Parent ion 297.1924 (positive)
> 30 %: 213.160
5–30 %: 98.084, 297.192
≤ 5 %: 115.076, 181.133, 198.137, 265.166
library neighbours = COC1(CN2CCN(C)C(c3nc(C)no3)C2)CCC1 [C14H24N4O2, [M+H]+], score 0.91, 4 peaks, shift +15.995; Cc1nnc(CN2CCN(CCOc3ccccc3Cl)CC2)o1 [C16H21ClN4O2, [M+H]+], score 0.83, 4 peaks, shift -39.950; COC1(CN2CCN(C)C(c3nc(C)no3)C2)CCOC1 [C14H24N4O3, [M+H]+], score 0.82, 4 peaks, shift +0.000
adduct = [M+H]+
formula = C14H24N4O3
fragments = 213.160 C11H21N2O2+; 115.076 C6H11O2+; 98.084 C5H10N2+
groups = ester, methoxy, tertiary amine, piperazine
smiles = N1(C)CCN(CC(C)CC(=O)OC)CC1c1nc(C)no1
instrument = Bruker timsTOF Pro 2
collision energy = 20 eV
ccs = 170.8
